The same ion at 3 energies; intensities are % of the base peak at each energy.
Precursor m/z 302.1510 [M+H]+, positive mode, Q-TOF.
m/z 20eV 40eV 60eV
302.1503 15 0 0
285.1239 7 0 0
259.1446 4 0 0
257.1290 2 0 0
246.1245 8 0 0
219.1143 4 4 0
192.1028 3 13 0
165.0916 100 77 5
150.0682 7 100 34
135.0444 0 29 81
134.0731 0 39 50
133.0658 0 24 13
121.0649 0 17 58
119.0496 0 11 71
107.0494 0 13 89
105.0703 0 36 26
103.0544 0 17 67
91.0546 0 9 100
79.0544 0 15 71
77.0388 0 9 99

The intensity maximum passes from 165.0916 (C10H13O2+) at low energy to 91.0546 (C7H7+) at high energy.
formula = C16H19N3O3
smiles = CCc1nc(C#N)c(NCCc2ccc(OC)c(OC)c2)o1
